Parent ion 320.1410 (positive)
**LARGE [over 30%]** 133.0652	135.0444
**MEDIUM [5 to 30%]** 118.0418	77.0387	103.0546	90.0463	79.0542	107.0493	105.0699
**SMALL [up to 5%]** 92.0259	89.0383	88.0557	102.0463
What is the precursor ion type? [M+H]+
What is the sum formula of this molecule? C16H18FN3O3
Which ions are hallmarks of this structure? 77.0387 = phenyl
Anyone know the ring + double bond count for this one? 9
Structure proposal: c1cc(-c2cnc(CN3CC(F)CC3C(N)=O)o2)ccc1OC
Which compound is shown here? (2S,4R)-4-fluoro-1-{[5-(4-methoxyphenyl)-1,3-oxazol-2-yl]methyl}pyrrolidine-2-carboxamide
Instrument: Bruker timsTOF Pro 2
Collision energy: 60 eV
CCS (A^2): 176.2
